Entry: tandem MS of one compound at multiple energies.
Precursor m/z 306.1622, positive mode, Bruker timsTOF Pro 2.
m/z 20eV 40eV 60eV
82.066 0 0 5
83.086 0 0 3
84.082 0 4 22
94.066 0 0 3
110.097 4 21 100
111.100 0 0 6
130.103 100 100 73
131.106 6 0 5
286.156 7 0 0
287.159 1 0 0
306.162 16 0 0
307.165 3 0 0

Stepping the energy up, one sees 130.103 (C7H13FN+) lose its lead to 110.097 (C7H12N+).
How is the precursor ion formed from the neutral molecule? [M+H]+
Label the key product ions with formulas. 130.103 C7H13FN+; 110.097 C7H12N+; 84.082 C5H10N+
Molecular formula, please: C16H20FN3O2
Structure, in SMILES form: CC(C(=O)N1CC(=O)Nc2ccccc21)N1CCC(C)(F)C1
